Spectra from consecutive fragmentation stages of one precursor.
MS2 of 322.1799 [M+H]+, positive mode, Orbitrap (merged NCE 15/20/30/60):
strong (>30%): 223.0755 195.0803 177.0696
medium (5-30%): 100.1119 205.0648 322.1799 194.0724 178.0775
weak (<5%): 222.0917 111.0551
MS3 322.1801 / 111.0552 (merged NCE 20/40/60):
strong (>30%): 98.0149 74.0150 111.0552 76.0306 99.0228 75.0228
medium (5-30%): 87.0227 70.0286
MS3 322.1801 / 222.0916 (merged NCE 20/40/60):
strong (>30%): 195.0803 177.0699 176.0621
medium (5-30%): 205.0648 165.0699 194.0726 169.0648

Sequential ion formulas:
C21H24NO2+, minus C6H12O gives C15H12NO+
Formula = C21H23NO2
Smiles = c1ccccc1CC1(O)c2ccccc2C(=O)N1C1CCCCC1
Name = 3-benzyl-2-cyclohexyl-3-hydroxyisoindol-1-one
